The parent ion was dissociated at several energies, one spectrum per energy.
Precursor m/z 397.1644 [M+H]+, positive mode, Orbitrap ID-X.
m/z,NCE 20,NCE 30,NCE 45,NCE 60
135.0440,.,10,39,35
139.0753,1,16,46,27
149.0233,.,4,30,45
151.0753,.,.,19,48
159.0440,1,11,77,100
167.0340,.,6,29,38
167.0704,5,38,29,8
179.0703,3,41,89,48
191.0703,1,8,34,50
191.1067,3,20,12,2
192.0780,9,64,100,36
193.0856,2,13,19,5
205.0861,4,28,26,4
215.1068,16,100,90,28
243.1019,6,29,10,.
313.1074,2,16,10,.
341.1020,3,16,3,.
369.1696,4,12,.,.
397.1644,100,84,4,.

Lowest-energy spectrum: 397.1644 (C23H25O6+) on top. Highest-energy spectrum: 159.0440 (C10H7O2+) on top.
- Propose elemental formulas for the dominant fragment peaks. 369.1696 C22H25O5+; 341.1020 C19H17O6+; 313.1074 C18H17O5+; 243.1019 C15H15O3+; 215.1068 C14H15O2+; 205.0861 C12H13O3+; 193.0856 C11H13O3+; 192.0780 C11H12O3+
- What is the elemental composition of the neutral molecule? C23H24O6
- NP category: Shikimates and Phenylpropanoids; Isoflavonoids
- Deduced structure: C12C(=O)c3ccc4c(c3OC1COc1cc(OC)c(OC)cc12)CC(C(C)C)O4
- Name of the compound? Dihydrorotenone
